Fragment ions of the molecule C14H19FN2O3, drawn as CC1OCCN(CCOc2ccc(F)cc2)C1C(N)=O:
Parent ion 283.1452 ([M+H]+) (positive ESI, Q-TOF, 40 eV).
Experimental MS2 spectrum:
big peaks [>30%]: 99.069 [C5H9NO+], 238.124 [C13H17FNO2+]
mid-size peaks [5-30%]: 126.092 [C7H12NO+], 139.056 [C8H8FO+], 98.061 [C5H8NO+], 84.045 [C4H6NO+], 112.076 [C6H10NO+], 208.114 [C12H15FNO+], 111.061 [C7H8F+], 109.045 [C7H6F+], 127.099 [C7H13NO+], 210.093 [C11H13FNO2+], 84.082 [C5H10N+], 91.055, 82.066 [C5H8N+], 95.030 [C6H4F+]
